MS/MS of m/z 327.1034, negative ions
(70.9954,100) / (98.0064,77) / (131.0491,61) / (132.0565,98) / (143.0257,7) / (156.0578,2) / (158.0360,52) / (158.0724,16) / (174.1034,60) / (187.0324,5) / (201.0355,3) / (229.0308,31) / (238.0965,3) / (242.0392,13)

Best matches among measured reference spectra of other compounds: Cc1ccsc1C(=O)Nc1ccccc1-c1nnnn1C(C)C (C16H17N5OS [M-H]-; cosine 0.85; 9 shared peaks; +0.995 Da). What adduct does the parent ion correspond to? [M-H]-. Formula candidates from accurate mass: C15H16N6OS (+0.1 ppm), C10H20N2O10 (-3.4 ppm), C12H23ClFN2O3P (-3.7 ppm), C15H21FN2OS2 (+8.4 ppm); 65 CHNOPSFCl formulas within 10 ppm. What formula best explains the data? C15H16N6OS. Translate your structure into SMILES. Cc1ncsc1C(=O)Nc1ccccc1-c1nnnn1C(C)C. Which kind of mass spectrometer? Bruker timsTOF Pro 2. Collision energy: 40 eV. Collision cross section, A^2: 172.0.
